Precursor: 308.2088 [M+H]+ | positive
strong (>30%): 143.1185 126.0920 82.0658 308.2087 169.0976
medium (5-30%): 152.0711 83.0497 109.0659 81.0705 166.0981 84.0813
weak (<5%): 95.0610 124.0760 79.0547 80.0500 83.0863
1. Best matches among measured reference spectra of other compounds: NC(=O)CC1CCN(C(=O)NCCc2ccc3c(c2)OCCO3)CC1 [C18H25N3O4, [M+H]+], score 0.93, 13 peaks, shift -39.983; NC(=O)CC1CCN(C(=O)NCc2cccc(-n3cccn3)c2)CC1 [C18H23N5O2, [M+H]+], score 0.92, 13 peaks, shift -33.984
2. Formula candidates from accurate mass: C15H25N5O2 (+2.3 ppm), C13H30N3O3P (-3.1 ppm), C10H26ClN9 (+5.1 ppm), C12H29N5O2S (-8.7 ppm), C10H23F2N9 (-9.5 ppm); 9 CHNOPSFCl formulas within 10 ppm
3. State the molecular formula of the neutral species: C15H25N5O2
4. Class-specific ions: 84.0813 = tetrahydropyridinium (piperidine type)
5. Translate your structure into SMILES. Cc1[nH]ncc1CCCNC(=O)N1CCC(CC(N)=O)CC1
6. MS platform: Bruker timsTOF Pro 2
7. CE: 20/40/60 eV combined
8. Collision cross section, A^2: 165.5
